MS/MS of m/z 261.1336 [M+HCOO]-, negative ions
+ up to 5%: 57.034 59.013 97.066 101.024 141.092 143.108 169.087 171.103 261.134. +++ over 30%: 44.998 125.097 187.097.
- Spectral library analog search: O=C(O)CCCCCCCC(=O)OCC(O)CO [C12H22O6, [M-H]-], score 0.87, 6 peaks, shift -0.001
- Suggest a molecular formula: C11H20O4
- Anything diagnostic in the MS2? 59.013 = acetate or sugar cross-ring ion
- To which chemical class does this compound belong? Fatty alcohols
- Substructure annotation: lactone, alcohol
- Structure, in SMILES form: C(CC)CCC(O)C1CC(CO)OC1=O
- MS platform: Orbitrap ID-X
- Which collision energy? NCE 30%
